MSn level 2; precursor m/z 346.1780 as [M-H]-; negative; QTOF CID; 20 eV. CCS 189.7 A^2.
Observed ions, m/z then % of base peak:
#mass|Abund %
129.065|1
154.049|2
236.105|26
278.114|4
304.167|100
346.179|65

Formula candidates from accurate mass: C18H31ClFNS (+0.9 ppm), C18H25N3O4 (+2.2 ppm), C13H26ClN7O2 (+4.7 ppm), C18H28ClF2NO (+7.3 ppm); 35 CHNOPSFCl formulas within 10 ppm
Anyone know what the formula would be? C18H25N3O4
What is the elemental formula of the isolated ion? C18H24N3O4-
SMILES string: CC(=O)N1CCOCC1C(=O)NCc1cccnc1OC1CCCC1
Substance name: 4-acetyl-N-{[2-(cyclopentyloxy)pyridin-3-yl]methyl}morpholine-3-carboxamide
